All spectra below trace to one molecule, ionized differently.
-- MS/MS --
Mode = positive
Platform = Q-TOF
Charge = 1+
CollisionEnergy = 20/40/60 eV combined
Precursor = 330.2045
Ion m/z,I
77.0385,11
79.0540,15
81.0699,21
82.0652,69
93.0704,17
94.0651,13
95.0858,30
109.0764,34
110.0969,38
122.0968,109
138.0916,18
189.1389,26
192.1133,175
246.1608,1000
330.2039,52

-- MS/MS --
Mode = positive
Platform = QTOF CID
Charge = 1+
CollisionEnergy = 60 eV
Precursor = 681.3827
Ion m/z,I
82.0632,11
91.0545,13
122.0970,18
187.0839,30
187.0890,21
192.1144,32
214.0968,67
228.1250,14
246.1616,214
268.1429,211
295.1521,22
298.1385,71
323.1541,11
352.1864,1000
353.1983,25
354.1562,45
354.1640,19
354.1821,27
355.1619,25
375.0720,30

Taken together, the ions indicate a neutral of 329.1972 from 330.2045 as [M+H]+; 329.1967 from 681.3827 as [2M+Na]+.
FORMULA	C16H23N7O
FRAGMENTS	from the [M+H]+ precursor, 246.1608 C14H20N3O+; 192.1133 C10H14N3O+; 122.0968 C8H12N+; 110.0969 C7H12N+; 109.0764 C6H9N2+
SMILES	Cn1nnnc1CN1CC2CCCC2(c2nc(CC3CC3)no2)C1
